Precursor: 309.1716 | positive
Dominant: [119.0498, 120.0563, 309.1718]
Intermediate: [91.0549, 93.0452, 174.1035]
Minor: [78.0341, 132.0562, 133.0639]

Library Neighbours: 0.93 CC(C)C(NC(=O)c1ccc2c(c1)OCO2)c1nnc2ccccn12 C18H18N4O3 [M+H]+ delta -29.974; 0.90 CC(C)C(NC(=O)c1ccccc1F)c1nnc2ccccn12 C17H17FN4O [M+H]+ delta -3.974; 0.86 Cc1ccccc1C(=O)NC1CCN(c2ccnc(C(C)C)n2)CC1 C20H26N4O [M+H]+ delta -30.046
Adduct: [M+H]+
Candidate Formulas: C18H20N4O (+2.0 ppm), C10H21F5N4O (+2.5 ppm), C16H25N2O2P (-3.4 ppm); 25 CHNOPSFCl formulas within 10 ppm
Formula: C18H20N4O
Fragments: 174.1035 C10H12N3+; 120.0563 C6H6N3+; 119.0498 C8H7O+; 91.0549 C7H7+
Rdbe: 11
Smiles: c1(C(=O)NC(CCC)c2nnc3ccccn23)ccccc1C
Instrument: Bruker timsTOF Pro 2
Collision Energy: 20/40/60 eV combined
Ccs: 178.5
